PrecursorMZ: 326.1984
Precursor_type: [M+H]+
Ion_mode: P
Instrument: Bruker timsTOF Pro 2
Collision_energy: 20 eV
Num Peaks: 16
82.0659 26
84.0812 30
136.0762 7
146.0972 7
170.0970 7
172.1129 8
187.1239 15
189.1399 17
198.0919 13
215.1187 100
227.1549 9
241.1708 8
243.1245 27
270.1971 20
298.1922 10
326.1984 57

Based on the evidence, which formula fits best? C18H23N5O. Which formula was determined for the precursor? C18H24N5O+. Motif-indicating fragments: 84.0812 = tetrahydropyridinium (piperidine type). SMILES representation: Cc1cccc2c1CCN2C(=O)c1nnn(C2CCNCC2)c1C.
